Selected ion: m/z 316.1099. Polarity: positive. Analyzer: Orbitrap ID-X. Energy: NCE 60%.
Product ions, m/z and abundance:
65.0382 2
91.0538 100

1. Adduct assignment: [M+H]+
2. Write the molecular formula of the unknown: C18H18ClNO2
3. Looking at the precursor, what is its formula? C18H19ClNO2+
4. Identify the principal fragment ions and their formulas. 91.0538 C7H7+
5. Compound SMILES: O=C(O)C1CN(Cc2ccccc2)CC1c1ccc(Cl)cc1
